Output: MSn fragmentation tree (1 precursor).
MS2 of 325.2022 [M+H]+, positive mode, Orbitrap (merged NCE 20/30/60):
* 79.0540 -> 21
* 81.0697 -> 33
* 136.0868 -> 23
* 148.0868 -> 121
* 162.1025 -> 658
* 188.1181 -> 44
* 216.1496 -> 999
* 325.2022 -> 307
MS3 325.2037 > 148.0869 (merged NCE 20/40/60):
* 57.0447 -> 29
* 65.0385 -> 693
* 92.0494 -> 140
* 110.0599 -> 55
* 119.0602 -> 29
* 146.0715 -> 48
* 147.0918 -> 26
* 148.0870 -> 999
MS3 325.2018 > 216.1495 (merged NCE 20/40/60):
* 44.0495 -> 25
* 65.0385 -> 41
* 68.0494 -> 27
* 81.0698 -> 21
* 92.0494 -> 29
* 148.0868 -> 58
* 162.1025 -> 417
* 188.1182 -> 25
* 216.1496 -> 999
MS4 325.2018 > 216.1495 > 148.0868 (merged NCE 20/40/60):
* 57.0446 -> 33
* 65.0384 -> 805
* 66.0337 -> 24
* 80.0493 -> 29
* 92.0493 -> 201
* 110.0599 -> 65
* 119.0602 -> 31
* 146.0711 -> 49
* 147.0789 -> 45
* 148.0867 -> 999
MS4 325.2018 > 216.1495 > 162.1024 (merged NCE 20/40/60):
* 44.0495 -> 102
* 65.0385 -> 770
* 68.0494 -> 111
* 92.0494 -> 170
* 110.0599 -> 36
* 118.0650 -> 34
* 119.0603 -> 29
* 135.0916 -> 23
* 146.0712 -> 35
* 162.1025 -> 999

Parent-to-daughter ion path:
C19H25N4O+ -(C11H15NO)-> C8H10N3+
C19H25N4O+ -(C6H7NO)-> C13H18N3+ -(C5H8)-> C8H10N3+
C19H25N4O+ -(C6H7NO)-> C13H18N3+ -(C4H6)-> C9H12N3+
Q: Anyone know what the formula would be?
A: C19H24N4O
Q: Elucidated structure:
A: c1(N2CCCC(COc3cccc(C)n3)C2)cc(C2CC2)ncn1
